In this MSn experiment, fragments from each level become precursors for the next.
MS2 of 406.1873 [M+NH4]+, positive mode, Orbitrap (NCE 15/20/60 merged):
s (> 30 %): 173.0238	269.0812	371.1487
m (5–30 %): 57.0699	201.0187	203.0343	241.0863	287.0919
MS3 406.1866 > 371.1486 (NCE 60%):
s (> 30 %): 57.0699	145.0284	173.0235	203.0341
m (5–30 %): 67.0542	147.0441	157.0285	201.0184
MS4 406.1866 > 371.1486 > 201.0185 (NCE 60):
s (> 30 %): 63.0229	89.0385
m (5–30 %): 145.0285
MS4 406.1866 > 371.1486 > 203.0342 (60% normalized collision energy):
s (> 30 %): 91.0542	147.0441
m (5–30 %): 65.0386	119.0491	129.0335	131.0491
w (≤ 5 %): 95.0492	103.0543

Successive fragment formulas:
C21H28NO7+ -(H5NO)-> C21H23O6+ -(C10H18O2)-> C11H5O4+
C21H28NO7+ -(H5NO)-> C21H23O6+ -(C10H16O2)-> C11H7O4+
Question: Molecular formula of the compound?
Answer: C21H24O7
Question: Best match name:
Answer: Heraclenol 2'-O-isovalerate
Question: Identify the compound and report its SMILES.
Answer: c12ccoc1c(OCC(OC(=O)CC(C)C)C(C)(C)O)c1oc(=O)ccc1c2
